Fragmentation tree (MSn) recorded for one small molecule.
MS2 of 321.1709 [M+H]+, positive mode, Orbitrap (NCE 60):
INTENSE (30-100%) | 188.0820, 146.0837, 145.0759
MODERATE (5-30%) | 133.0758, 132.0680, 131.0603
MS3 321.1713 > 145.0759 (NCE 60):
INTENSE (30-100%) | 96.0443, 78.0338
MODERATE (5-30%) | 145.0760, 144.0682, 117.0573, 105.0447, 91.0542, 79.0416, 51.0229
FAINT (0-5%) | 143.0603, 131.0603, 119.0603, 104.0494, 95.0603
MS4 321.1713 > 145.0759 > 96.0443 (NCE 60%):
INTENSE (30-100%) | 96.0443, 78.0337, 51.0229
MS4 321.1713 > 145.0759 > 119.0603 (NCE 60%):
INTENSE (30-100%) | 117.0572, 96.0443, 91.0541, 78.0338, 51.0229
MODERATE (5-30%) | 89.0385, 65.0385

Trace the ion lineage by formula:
C19H21N4O+ -(C10H12N2O)-> C9H9N2+ -(C2H2)-> C7H7N2+
1. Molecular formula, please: C19H20N4O
2. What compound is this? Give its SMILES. Cc1nc2ccccn2c1CNC(=O)NCC1Cc2ccccc21
